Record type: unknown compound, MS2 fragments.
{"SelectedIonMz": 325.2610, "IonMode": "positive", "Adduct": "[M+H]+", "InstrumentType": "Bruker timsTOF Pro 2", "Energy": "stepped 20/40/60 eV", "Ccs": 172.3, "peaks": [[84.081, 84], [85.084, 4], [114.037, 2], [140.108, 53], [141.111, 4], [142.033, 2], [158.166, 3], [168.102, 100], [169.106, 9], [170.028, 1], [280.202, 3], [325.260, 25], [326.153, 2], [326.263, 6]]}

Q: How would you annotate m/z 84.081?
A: C5H10N+
Q: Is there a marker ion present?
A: 84.081 = tetrahydropyridinium (piperidine type)
Q: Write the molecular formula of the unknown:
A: C17H32N4O2
Q: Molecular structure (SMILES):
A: CCC(=O)N1CCCCC1C(=O)N1CCN(CCN(C)C)CC1
